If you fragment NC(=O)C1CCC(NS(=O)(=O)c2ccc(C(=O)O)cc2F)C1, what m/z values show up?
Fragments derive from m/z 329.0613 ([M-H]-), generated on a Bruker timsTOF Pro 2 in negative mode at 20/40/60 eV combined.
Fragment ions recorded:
30-100%: 285.0716, 174.0028, 329.0612 | 5-30%: 153.9963, 110.0402, 77.9646, 265.0641, 247.0547
CCS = 171.7
